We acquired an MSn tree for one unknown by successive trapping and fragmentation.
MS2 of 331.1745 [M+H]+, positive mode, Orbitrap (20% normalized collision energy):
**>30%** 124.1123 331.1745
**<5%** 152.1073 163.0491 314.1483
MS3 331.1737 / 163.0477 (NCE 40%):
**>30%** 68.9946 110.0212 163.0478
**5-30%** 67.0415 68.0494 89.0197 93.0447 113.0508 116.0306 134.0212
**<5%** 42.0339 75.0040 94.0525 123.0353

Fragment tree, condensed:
C15H22F3N4O+, minus C9H16N2O gives C6H6F3N2+
What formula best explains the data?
C15H21F3N4O
Resolved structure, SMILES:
Cn1nc(CNC(=O)C23CCCCC2NCC3)cc1C(F)(F)F
